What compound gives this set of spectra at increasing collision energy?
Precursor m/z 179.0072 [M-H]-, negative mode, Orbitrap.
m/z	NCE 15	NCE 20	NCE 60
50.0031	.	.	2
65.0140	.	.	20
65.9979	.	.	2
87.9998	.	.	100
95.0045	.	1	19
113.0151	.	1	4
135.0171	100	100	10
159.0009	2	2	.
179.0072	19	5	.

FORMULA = C5H3F3N2O2
SMILES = O=C(O)c1nc[nH]c1C(F)(F)F
